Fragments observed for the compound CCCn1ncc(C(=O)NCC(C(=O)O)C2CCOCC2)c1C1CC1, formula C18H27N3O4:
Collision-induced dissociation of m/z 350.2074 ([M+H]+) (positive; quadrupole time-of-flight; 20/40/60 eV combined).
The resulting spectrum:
80.050 16
107.061 31
135.056 10
149.108 38
177.103 100
350.205 3
CCS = 187.4
